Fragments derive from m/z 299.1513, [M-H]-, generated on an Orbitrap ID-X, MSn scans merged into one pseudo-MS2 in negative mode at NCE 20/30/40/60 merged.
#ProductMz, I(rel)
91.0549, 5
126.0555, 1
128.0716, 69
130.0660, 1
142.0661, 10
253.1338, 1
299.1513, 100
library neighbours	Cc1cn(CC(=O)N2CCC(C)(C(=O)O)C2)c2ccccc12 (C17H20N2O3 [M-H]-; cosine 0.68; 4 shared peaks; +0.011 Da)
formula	C16H20N4O2
fragments	128.0716 C6H10NO2-, 91.0549 C7H7-
groups	carboxylic acid; tertiary amine; benzene ring; piperidine
smiles	O=C(O)C1CCCCN1Cc1cn(Cc2ccccc2)nn1
